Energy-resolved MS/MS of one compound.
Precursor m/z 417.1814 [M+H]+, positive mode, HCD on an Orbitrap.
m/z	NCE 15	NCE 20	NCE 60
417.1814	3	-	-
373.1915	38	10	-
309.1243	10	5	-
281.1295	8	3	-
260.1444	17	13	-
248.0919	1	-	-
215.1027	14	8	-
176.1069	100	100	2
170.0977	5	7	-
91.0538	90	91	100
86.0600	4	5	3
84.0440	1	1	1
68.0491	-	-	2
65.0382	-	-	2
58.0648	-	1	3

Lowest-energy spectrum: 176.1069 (C11H14NO+) on top. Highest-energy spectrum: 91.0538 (C7H7+) on top.
fragments	373.1915 C21H26FN2O3+; 309.1243 C15H18FN2O4+; 215.1027 C9H15N2O4+; 176.1069 C11H14NO+; 91.0538 C7H7+
formula	C22H25FN2O5
smiles	CN(CCOc1ccccc1F)C(=O)C1CC(O)CN1C(=O)OCc1ccccc1
